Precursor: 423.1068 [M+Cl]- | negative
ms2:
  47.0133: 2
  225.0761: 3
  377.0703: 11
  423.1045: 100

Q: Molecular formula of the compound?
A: C17H24O10
Q: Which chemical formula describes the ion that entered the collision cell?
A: C17H24ClO10-
Q: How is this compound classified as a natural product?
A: Terpenoids > Monoterpenoids
Q: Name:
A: Verbenalin
Q: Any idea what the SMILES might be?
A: COC(=O)C1=COC(OC2OC(CO)C(O)C(O)C2O)C2C(C)CC(=O)C12
Q: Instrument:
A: Orbitrap ID-X
Q: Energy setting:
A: NCE 15
